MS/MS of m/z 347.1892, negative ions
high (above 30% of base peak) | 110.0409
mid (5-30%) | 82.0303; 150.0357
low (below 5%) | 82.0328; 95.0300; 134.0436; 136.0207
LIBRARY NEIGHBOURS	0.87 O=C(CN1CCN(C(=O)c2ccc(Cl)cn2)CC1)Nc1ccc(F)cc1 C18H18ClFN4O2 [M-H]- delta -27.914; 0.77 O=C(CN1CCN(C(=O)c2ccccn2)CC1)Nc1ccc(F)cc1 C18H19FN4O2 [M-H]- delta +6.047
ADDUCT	[M-H]-
FORMULA	C18H25FN4O2
SMILES	O=C(CN1CCN(C(=O)N2CCCCC2)CC1)Nc1ccc(F)cc1
NAME	N-(4-fluorophenyl)-2-[4-(piperidine-1-carbonyl)piperazin-1-yl]acetamide
INSTRUMENT	Bruker timsTOF Pro 2
COLLISION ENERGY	60 eV
CCS	192.5
